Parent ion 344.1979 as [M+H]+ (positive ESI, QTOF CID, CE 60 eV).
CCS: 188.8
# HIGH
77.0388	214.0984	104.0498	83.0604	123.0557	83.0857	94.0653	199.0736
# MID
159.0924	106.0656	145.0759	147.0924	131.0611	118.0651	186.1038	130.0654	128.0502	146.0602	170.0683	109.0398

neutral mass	343.1896
candidate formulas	C19H25N3O3 (+3.0 ppm), C19H25F4N (-4.9 ppm), C15H29F3NO2P (+5.3 ppm), C14H31F2N3S2 (-6.2 ppm), C16H26F5NO (-8.3 ppm); 39 CHNOPSFCl formulas within 10 ppm
formula	C19H25N3O3
fragments	214.0984 C12H12N3O+, 83.0604 C4H7N2+, 77.0388 C6H5+
diagnostic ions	77.0388 = phenyl
groups	amide; benzene ring; pyrazole
smiles	c1cccc(-n2c(=O)c(NC(=O)COC3CCCCC3)c(C)n2C)c1
name	2-(cyclohexyloxy)-N-(1,5-dimethyl-3-oxo-2-phenyl-2,3-dihydro-1H-pyrazol-4-yl)acetamide
